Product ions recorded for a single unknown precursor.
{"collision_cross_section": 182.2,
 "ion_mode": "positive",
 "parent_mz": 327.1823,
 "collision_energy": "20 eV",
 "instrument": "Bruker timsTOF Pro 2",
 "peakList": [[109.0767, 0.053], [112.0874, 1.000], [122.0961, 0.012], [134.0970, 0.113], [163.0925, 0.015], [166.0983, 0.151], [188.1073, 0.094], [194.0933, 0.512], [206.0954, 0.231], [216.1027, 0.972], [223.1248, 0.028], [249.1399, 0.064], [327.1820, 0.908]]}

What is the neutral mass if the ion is [M+H]+? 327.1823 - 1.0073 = 326.1750 Da.
We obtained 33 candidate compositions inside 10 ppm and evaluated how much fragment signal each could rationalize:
C9H24FN8O2P +2.0 ppm, 69%
C18H22N4O2 +2.3 ppm, 89%
C10H26N6O4S +4.3 ppm, 71%
C18H22N4O2 (+2.3 ppm, RDBE 10) gives the best fit to the product ions.
Explained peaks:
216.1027 C13H14NO2+, loss of C5H9N3
194.0933 C9H12N3O2+, loss of C9H11N
188.1073 C12H14NO+, loss of C6H9N3O
166.0983 C8H12N3O+, loss of C10H11NO
134.0970 C9H12N+, loss of C9H11N3O2
112.0874 C5H10N3+, loss of C13H13NO2
Putative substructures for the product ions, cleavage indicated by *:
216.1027 *C(=O)C1CC(=O)N(c2cccc(C)c2C)C1
194.0933 *C(=O)CC(*)C(=O)Nc1[nH]nc(C)c1C
188.1073 *C1CC(=O)N(c2cccc(C)c2C)C1
134.0970 *CN(*)c1cccc(C)c1C
Our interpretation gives N-(3,4-dimethyl-1H-pyrazol-5-yl)-1-(2,3-dimethylphenyl)-5-oxopyrrolidine-3-carboxamide (C18H22N4O2): C1(=O)CC(C(=O)Nc2[nH]nc(C)c2C)CN1c1cccc(C)c1C
